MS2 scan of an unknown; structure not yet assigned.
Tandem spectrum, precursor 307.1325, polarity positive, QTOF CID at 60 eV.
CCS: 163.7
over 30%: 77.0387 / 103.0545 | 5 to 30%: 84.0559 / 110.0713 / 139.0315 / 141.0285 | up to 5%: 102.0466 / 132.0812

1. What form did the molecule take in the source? [M+H]+
2. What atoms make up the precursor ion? C15H20ClN4O+
3. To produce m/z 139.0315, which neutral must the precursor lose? C7H12N4O
4. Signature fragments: 77.0387 = phenyl
5. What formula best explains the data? C15H19ClN4O
6. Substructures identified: tertiary amine; benzene ring; morpholine; aryl chloride
7. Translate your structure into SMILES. Cn1cnnc1C1CN(CCc2ccccc2Cl)CCO1
8. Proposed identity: 4-[2-(2-chlorophenyl)ethyl]-2-(4-methyl-4H-1,2,4-triazol-3-yl)morpholine
